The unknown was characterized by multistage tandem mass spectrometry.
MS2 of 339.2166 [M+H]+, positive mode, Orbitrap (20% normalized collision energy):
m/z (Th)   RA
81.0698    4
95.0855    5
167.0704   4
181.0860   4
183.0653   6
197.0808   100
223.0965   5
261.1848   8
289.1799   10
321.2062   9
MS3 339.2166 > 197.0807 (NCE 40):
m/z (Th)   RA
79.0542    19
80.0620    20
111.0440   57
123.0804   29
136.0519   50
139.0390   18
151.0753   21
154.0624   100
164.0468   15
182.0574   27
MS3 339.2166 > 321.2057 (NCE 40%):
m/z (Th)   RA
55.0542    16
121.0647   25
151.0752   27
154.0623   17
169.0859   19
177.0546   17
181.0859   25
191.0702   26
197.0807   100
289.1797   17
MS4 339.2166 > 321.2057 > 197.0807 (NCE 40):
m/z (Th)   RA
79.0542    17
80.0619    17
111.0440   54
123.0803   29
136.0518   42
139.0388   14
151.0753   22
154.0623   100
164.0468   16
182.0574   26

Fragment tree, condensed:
C19H31O5+ -(C9H18O)-> C10H13O4+
C19H31O5+ -(H2O)-> C19H29O4+ -(C9H16)-> C10H13O4+
Molecular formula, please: C19H30O5. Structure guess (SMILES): COC1=C(OC)C(=O)C(CCCCCCCCCCO)=C(C)C1=O. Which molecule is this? idebenone.
